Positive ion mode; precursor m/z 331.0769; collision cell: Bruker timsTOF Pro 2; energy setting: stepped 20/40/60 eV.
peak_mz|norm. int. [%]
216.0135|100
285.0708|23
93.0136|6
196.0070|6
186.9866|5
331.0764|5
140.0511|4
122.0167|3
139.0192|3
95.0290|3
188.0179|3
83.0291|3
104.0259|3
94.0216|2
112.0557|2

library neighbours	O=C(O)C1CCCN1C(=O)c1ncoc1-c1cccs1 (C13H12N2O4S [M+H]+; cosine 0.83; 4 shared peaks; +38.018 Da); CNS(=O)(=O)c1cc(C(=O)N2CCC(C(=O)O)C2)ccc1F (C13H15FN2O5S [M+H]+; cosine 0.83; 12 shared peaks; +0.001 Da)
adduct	[M+H]+
candidate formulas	C13H13ClF2N4O2 (+0.3 ppm), C13H15FN2O5S (+3.2 ppm), C11H15N4O6P (-10.0 ppm); 95 CHNOPSFCl formulas within 10 ppm
formula	C13H15FN2O5S
precursor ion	C13H16FN2O5S+
smiles	CNS(=O)(=O)c1cc(C(=O)N2CCCC2C(=O)O)ccc1F
